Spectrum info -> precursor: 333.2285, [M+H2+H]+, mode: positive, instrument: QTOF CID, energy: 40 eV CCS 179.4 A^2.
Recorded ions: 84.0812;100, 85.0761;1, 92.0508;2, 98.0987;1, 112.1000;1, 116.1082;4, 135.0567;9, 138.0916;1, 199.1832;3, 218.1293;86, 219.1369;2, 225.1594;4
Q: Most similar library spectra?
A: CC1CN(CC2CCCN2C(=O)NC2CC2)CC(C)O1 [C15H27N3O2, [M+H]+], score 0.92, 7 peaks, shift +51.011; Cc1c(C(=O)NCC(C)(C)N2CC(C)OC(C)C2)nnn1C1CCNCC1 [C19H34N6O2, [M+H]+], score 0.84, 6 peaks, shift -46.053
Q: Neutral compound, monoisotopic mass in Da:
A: 330.2056
Q: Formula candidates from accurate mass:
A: C18H26N4O2 (0.0 ppm), C10H28ClFN8O (-0.9 ppm), C15H30ClF3N2 (+1.9 ppm), C14H22N10 (+8.1 ppm); 19 CHNOPSFCl formulas within 10 ppm
Q: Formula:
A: C18H26N4O2
Q: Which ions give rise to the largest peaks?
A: 218.1293 C12H16N3O+; 135.0567 C7H7N2O+; 84.0812 C5H10N+
Q: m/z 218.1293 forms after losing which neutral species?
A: C6H13NO
Q: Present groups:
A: amide, lactam, tertiary amine, benzene ring, piperazine
Q: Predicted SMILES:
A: O=C1CN(C(=O)CN2CCN(CCc3ccccc3)CC2)CCN1
